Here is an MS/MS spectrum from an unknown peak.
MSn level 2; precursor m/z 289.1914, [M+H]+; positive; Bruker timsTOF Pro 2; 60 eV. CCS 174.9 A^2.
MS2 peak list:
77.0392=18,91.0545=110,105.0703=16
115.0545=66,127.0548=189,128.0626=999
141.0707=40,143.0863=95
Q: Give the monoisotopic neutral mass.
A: 288.1838
Q: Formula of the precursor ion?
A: C17H25N2O2+
Q: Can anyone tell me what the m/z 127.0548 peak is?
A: C10H7+
Q: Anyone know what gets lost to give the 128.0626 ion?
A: C7H17N2O2
Q: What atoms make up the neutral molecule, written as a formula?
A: C17H24N2O2
Q: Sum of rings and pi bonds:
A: 7
Q: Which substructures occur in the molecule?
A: amide; benzene ring
Q: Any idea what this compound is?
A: N-(cyclopropylmethyl)-2-{[2-(2-methylpropyl)phenyl]formamido}acetamide
Q: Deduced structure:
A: CC(C)Cc1ccccc1C(=O)NCC(=O)NCC1CC1
